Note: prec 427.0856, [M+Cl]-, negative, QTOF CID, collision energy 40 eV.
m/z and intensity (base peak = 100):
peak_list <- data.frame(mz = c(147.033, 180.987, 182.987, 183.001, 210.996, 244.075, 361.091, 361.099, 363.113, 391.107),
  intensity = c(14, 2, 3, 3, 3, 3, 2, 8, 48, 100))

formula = C17H20N4O5S
groups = lactam, sulfonamide, benzene ring, morpholine, pyrazole
smiles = CCn1cc(C2CN(S(=O)(=O)c3ccc4c(c3)NC(=O)CO4)CCO2)cn1
